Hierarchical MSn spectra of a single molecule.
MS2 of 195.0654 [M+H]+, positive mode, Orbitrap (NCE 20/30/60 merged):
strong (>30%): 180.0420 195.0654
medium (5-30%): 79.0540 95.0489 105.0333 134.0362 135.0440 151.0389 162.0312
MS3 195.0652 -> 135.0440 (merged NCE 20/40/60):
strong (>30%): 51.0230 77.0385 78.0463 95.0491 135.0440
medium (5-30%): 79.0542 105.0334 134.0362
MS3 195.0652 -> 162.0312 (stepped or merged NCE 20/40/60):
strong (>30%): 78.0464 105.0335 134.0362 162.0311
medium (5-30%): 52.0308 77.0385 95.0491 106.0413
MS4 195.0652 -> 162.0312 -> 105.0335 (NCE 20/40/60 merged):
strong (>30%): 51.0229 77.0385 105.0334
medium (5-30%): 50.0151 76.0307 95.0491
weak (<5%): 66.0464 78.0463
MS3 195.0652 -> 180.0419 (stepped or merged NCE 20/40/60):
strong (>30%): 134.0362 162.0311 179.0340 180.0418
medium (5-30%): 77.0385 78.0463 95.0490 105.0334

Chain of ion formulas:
C10H11O4+ -(C2H4O2)-> C8H7O2+
C10H11O4+ -(CH5O)-> C9H6O3+ -(C2HO2)-> C7H5O+
C10H11O4+ -(CH3)-> C9H8O4+
Formula	C10H10O4
Smiles	COc1ccc2c(c1OC)C(=O)OC2
Name	Meconin
